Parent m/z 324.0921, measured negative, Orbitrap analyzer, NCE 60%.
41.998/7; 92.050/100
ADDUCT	[M-H]-
FORMULA	C16H15N5OS
FRAGMENTS	41.998 CNO-
DIAGNOSTIC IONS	41.998 = cyanate
SMILES	s1ccc2ncnc(N3CC(NC(=O)Cc4cccnc4)C3)c12
